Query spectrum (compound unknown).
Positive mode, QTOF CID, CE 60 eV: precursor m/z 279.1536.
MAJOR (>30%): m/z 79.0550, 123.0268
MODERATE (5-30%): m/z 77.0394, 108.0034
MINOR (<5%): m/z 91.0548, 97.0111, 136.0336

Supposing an [M+H]+ ion, M works out to 279.1536 - 1.0073 = 278.1463 Da.
Formula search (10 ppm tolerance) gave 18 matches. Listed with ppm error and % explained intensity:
C12H23FN2O2S -0.4 ppm, 43%
C15H22N2OS +3.7 ppm, 100%
C17H20F2O -6.8 ppm, 41%
C12H20F2N2O3 +7.6 ppm, 98%
C8H19FN8S +9.3 ppm, 100%
Candidates C15H22N2OS and C8H19FN8S explain the spectrum equally; C15H22N2OS is correct (+3.7 ppm, RDBE 6).
With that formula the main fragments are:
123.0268 C7H7S+, loss of C8H16N2O
108.0034 C6H4S+, loss of C9H19N2O
91.0548 C7H7+, loss of C8H16N2OS
79.0550 C6H7+, loss of C9H16N2OS
77.0394 C6H5+, loss of C9H18N2OS; phenyl
Fragment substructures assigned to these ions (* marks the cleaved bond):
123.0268 *Sc1ccc(C)cc1
108.0034 *Sc1ccc(*)cc1
91.0548 *c1ccc(C)cc1
79.0550 *c1ccc(*)cc1
Formula C15H22N2OS - structure Cc1ccc(SCCNC(=O)NC(C)C2CC2)cc1.
